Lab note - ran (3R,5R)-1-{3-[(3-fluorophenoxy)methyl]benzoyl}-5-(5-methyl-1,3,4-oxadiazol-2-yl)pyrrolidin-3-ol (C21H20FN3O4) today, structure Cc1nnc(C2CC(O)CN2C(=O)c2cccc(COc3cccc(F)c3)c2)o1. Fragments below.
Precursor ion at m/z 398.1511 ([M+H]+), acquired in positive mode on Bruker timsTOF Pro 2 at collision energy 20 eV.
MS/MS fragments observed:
68.0494:32;160.0397:3;202.0869:16;229.0664:100;268.1073:3;286.1186:36;314.1190:15;398.1517:46
Collision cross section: 188.2
